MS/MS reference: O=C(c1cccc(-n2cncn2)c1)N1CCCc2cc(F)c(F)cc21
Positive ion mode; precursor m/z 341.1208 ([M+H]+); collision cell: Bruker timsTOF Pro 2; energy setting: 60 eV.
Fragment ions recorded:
DOMINANT, 30-100% | 145.0642 [C10H9O+]
INTERMEDIATE, 5-30% | 117.0451 / 145.0402 / 118.0525 / 90.0340 [C6H4N+] / 76.0309 / 168.0260 [C8H4F2NO+] / 91.0415 / 144.0561 [C8H6N3+] / 216.0625 [C13H8F2N+] / 168.0625 [C9H8F2N+] / 70.0400 [C2H4N3+]
CCS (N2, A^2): 183.2
